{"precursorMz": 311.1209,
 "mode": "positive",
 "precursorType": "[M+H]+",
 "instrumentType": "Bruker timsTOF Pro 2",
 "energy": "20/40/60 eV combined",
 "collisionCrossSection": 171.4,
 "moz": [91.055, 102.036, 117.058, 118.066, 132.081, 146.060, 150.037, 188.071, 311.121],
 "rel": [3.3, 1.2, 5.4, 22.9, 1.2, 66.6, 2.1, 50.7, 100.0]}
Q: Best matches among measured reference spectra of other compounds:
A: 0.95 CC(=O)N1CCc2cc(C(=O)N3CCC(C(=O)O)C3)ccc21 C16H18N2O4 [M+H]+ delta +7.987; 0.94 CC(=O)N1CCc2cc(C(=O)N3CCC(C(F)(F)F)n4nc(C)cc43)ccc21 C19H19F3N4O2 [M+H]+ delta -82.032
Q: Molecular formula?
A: C15H16F2N2O3
Q: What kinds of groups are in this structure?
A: amide; benzene ring
Q: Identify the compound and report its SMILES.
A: CC(=O)N1CCc2cc(C(=O)N3CC(OC(F)F)C3)ccc21
